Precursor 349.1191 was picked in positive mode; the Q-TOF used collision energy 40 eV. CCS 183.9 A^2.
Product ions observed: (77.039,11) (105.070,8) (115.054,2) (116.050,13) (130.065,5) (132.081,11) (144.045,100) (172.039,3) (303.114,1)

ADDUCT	[M+H]+
CANDIDATE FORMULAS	C20H16N2O4 (+2.3 ppm), C12H27Cl2N2O3P (-5.2 ppm), C13H18F6N2S (+6.7 ppm); 97 CHNOPSFCl formulas within 10 ppm
FORMULA	C20H16N2O4
PRECURSOR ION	C20H17N2O4+
SMILES	O=C(O)C1Cc2ccccc2CN1C(=O)c1cc(-c2ccccc2)no1
